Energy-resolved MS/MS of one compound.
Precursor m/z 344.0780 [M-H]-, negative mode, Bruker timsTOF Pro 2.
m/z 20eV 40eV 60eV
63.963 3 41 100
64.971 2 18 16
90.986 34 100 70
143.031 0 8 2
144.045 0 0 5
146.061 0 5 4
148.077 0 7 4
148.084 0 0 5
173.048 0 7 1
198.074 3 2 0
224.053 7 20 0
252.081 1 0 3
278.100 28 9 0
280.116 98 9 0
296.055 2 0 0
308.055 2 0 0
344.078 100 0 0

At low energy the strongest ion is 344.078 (C15H16F2NO4S-), but at high energy 63.963 (O2S-) outgrows it.
Q: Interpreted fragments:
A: 280.116 C15H16F2NO2-, 278.100 C15H14F2NO2-, 224.053 C11H8F2NO2-, 90.986 C2H3O2S-, 64.971 HO2S-, 63.963 O2S-
Q: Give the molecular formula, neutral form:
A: C15H17F2NO4S
Q: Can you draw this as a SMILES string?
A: C1(C(=O)NC2CC2c2ccc(OC(F)F)cc2)CCS(=O)(=O)C1
